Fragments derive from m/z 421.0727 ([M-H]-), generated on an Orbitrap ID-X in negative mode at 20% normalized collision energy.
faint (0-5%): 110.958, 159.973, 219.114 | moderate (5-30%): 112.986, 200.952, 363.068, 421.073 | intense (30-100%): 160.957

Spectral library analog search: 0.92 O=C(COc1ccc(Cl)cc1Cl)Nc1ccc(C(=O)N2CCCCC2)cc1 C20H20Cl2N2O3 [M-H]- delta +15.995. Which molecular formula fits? C20H20Cl2N2O4. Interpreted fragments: 363.068 C18H17Cl2N2O2-, 200.952 C8H3Cl2O2-, 160.957 C6H3Cl2O-. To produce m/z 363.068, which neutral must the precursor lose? C2H2O2. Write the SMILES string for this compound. CN1C(=O)C(C)(C)COc2cc(NC(=O)COc3ccc(Cl)cc3Cl)ccc21.
